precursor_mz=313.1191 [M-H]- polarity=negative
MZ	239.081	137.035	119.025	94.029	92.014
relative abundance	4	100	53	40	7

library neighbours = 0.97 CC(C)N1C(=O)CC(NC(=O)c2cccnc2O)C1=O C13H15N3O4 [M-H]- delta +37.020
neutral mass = 314.1267
formula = C17H18N2O4
precursor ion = C17H17N2O4-
smiles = COC(=O)CC(NC(=O)c1cccnc1O)c1ccc(C)cc1
instrument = Bruker timsTOF Pro 2
collision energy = 40 eV
ccs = 179.1
